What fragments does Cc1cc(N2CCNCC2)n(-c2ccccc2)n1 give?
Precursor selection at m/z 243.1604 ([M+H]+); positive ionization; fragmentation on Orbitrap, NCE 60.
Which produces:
	56.0492, 66 "C3H6N+"
	68.0491, 74 "C4H6N+"
	70.0647, 40 "C4H8N+"
	117.0569, 73
	118.0647, 50
	130.0647, 100
	132.0804, 40
	159.0912, 44 "C10H11N2+"
